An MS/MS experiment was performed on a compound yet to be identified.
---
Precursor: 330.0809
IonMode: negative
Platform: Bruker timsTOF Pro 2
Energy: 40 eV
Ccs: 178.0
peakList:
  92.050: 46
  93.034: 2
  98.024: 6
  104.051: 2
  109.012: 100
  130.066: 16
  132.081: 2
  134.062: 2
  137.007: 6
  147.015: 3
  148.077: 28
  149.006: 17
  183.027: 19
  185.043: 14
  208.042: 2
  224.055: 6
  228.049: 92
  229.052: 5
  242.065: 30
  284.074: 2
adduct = [M-H]-
neutral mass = 331.0878
precursor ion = C17H16NO4S-
fragments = 242.065 C14H12NOS-; 228.049 C13H10NOS-; 183.027 C12H7S-; 149.006 C8H5OS-; 148.077 C9H10NO-; 130.066 C9H8N-; 109.012 C6H5S-; 92.050 C6H6N-
formula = C17H17NO4S
rdbe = 10
groups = carboxylic acid; amide; alcohol; benzene ring
smiles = CC(O)(CNC(=O)c1ccccc1Sc1ccccc1)C(=O)O
